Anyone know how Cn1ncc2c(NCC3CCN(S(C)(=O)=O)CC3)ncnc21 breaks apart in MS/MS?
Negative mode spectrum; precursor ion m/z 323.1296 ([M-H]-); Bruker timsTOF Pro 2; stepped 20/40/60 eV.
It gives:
+++ (30-100%): [148.0632 [C6H6N5-] 323.1299 [C13H19N6O2S-] 245.1521 [C12H17N6-]]
++ (5-30%): [121.0513 [C5H5N4-]]
+ (0-5%): [93.9965 [CH4NO2S-] 174.0616 121.0551]
CCS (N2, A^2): 175.8
